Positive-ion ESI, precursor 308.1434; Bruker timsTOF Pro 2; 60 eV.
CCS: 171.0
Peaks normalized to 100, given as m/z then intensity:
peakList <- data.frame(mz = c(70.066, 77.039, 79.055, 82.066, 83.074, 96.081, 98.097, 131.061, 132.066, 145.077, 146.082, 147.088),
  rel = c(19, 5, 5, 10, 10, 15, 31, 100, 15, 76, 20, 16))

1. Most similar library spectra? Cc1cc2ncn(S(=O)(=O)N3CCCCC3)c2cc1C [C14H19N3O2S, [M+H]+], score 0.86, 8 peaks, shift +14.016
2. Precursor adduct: [M+H]+
3. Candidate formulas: C15H21N3O2S (+2.2 ppm), C10H22ClN7S (+5.0 ppm), C17H22ClNO2 (+7.2 ppm), C7H20ClF2N7O2 (+8.5 ppm); 30 CHNOPSFCl formulas within 10 ppm
4. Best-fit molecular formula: C15H21N3O2S
5. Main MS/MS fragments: 145.077 C9H9N2+, 131.061 C8H7N2+, 98.097 C6H12N+, 96.081 C6H10N+, 70.066 C4H8N+
6. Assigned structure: Cc1cc2ncn(S(=O)(=O)N3CCCCCC3)c2cc1C
